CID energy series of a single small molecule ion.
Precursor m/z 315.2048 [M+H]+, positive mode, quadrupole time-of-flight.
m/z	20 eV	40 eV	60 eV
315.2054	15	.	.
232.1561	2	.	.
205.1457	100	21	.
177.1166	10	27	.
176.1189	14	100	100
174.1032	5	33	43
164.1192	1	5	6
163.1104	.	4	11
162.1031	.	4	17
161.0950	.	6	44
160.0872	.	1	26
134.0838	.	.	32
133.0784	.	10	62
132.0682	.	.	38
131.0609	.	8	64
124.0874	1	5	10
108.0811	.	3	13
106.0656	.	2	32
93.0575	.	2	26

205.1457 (C11H17N4+) rules the low-energy spectrum, and 176.1189 (C10H14N3+) rules the high-energy one.
Which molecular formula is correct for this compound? C15H22N8
Write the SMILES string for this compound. CN(C)c1ccc(C2CCCN2Cc2nnnn2C2CC2)nn1
